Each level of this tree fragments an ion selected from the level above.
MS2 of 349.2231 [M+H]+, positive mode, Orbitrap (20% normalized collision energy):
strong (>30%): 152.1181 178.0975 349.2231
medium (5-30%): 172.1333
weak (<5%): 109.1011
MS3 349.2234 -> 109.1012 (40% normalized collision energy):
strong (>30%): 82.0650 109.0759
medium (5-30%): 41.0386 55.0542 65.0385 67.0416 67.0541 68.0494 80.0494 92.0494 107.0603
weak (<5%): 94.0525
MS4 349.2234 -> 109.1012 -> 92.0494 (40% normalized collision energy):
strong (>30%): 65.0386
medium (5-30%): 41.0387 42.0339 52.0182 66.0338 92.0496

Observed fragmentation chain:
C18H29N4O3+ -(C10H16N4O3)-> C8H13+
Which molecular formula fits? C18H28N4O3
Give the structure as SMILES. c1cc(C)nc(N(C)C)c1NC(=O)NC(C)C1CC(C(=O)O)C1(C)C
